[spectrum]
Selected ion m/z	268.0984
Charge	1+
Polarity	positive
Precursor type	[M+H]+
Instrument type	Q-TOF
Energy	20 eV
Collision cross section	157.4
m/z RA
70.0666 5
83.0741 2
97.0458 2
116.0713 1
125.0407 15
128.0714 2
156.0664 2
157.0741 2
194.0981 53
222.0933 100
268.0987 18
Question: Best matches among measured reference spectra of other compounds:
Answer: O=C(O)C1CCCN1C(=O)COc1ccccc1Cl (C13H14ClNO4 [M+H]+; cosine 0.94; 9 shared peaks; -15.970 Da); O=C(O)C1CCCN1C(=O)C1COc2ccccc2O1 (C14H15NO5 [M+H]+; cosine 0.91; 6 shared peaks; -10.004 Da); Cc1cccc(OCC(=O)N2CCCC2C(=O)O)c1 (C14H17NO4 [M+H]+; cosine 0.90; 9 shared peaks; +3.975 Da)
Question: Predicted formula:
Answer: C13H14FNO4
Question: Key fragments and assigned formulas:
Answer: 222.0933 C12H13FNO2+, 194.0981 C11H13FNO+, 125.0407 C7H6FO+
Question: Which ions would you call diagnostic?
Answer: 70.0666 = pyrrolinium (proline/pyrrolidine immonium)
Question: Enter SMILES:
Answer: O=C(O)C1CCCN1C(=O)COc1ccccc1F
